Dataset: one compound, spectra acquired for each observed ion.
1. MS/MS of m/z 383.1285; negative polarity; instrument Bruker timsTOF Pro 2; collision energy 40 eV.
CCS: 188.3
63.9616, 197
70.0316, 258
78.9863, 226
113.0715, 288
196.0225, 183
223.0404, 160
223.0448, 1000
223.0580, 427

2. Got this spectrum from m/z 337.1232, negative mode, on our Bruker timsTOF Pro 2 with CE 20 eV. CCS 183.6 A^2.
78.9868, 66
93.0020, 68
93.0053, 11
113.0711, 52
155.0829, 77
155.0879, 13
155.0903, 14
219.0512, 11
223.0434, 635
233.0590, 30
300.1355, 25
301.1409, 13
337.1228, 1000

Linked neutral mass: 338.1303 from 383.1285 as [M+HCOO]-, 338.1305 from 337.1232 as [M-H]-
Question: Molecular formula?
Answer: C16H22N2O4S
Question: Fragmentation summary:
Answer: from the [M-H]- precursor, 223.0434 C11H11O3S-, 155.0829 C7H11N2O2-, 113.0711 C5H9N2O-, 93.0020 C2H5O2S-, 78.9868 CH3O2S-
Question: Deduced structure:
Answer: NC(=O)C1CCN(C(=O)CS(=O)(=O)CCCc2ccccc2)C1
